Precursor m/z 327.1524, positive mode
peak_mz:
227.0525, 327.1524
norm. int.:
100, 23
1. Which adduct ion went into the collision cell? [M+H]+
2. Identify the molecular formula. C19H22N2OS
3. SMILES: Cc1ccc(Sc2ccccc2C(=O)N2CCN(C)CC2)cc1
4. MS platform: Orbitrap ID-X
5. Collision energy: NCE 20%
